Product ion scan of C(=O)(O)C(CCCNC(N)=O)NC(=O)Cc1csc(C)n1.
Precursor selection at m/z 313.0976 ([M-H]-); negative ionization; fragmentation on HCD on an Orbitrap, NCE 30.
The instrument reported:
30-100%: 131.0815 [C5H11N2O2-]
5-30%: 174.0870 [C6H12N3O3-] / 270.0898 [C11H16N3O3S-]
0-5%: 41.9979 [CNO-]
